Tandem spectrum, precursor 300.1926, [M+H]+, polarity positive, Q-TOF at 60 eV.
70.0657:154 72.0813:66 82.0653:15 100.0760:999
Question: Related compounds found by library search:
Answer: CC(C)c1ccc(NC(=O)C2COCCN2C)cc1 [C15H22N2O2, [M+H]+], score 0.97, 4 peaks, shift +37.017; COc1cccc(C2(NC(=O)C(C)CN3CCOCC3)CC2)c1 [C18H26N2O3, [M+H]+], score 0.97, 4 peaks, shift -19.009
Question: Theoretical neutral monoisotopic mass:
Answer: 299.1845
Question: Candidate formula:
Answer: C14H25N3O4
Question: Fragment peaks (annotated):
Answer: 100.0760 C5H10NO+; 72.0813 C4H10N+; 70.0657 C4H8N+
Question: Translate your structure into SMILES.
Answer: CCC(C(=O)O)N1CCN(C(=O)CN2CCOCC2)CC1
Question: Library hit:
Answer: 2-{4-[2-(morpholin-4-yl)acetyl]piperazin-1-yl}butanoic acid
